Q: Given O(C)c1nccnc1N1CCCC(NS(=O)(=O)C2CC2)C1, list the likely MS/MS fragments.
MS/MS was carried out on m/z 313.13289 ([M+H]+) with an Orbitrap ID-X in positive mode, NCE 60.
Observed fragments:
192.11281  48 [C10H14N3O+]; 164.08148  100 [C8H10N3O+]; 150.06575  13 [C7H8N3O+]; 138.06575  61 [C6H8N3O+]; 126.06575  10 [C5H8N3O+]; 111.05486  10 [C5H7N2O+]; 108.05521  14 [C5H6N3+]; 80.04906  9 [C5H6N+]
